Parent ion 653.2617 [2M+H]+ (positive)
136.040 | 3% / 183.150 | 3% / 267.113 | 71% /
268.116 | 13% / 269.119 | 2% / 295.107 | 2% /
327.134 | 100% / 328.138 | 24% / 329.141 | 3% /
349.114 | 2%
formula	C18H18N2O4
fragments	327.134 C18H19N2O4+; 267.113 C16H15N2O2+; 136.040 C7H6NO2+
smiles	COC(=O)C1c2ccccc2CCN1C(=O)c1ccn(C)c(=O)c1
instrument	Bruker timsTOF Pro 2
collision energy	40 eV
ccs	250.9
